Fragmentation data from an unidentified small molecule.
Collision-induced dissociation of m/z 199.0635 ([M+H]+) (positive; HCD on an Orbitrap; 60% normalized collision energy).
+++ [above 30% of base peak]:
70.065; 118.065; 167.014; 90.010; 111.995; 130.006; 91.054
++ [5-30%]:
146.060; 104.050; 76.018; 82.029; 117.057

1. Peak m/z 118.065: C8H8N+
2. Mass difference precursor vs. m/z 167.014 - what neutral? CH6N
3. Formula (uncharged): C9H11ClN2O
4. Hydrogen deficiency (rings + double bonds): 5
5. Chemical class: Organic oxygen compounds > Organooxygen compounds > Ethers
6. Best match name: Tebanicline
7. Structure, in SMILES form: Clc1ccc(OCC2CCN2)cn1
